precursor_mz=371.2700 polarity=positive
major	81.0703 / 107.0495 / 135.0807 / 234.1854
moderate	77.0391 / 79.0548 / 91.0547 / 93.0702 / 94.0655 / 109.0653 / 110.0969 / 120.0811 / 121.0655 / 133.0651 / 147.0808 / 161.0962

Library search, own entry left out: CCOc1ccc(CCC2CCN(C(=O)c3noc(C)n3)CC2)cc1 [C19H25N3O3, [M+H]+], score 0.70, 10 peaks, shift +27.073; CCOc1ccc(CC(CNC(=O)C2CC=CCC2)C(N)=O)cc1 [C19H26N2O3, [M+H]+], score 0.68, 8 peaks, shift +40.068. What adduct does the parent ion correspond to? [M+H]+. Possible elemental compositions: C18H37F3N2S (-0.6 ppm), C23H34N2O2 (+1.9 ppm), C22H39ClO2 (-3.1 ppm), C18H35ClN6 (+4.2 ppm), C18H34F4N2O (+5.4 ppm); 23 CHNOPSFCl formulas within 10 ppm. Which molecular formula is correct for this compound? C23H34N2O2. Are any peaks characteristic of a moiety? 107.0495 = hydroxybenzyl; 91.0547 = benzyl/tropylium; 77.0391 = phenyl. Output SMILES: c1cc(OCC)ccc1CCC1CCN(C(=O)C2CC23CCNCC3)CC1. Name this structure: 1-{4-[2-(4-ethoxyphenyl)ethyl]piperidine-1-carbonyl}-6-azaspiro[2.5]octane. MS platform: Bruker timsTOF Pro 2. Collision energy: 60 eV. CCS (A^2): 202.4.
